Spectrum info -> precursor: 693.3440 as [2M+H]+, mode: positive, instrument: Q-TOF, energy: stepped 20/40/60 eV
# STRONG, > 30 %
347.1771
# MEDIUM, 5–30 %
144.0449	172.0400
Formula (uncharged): C22H22N2O2
Best-matching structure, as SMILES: O=C(c1cc2ccccc2c(=O)[nH]1)N1CCCC(c2ccccc2)CC1
Q: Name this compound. 3-(4-phenylazepane-1-carbonyl)-1,2-dihydroisoquinolin-1-one
